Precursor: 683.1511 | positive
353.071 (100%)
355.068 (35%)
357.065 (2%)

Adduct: [2M+Na]+
Neutral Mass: 330.0805
Formula: C14H19ClN2O3S
Rdbe: 6
Instrument: Bruker timsTOF Pro 2
Collision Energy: 20 eV
Ccs: 240.0
